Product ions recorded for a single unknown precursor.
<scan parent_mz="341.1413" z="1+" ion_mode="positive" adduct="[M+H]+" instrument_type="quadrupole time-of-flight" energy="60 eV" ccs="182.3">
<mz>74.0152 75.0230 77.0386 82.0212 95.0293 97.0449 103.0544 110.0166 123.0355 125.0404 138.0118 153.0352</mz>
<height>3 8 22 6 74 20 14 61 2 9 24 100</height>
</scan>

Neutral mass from [M+H]+: 341.1413 - 1.0073 = 340.1340 Da.
Mass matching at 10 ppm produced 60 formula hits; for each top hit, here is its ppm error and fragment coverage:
C11H17FN10S -0.6 ppm, 100%
C13H20F4N4S -1.3 ppm, 100%
C18H17FN4O2 +1.4 ppm, 100%
On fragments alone C18H17FN4O2 and C11H17FN10S are a draw. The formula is C18H17FN4O2 (+1.4 ppm, RDBE 12).
Given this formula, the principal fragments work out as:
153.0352 C8H6FO2+, loss of C10H12N4
103.0544 C8H7+, loss of C10H11FN4O2
97.0449 C6H6F+, loss of C12H12N4O2
95.0293 C6H4F+, loss of C12H14N4O2
77.0386 C6H5+, loss of C12H13FN4O2; phenyl
The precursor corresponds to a C18H17FN4O2 species with structure COc1ccc(F)cc1C(=O)NC(Cn1cncn1)c1ccccc1.
Isomers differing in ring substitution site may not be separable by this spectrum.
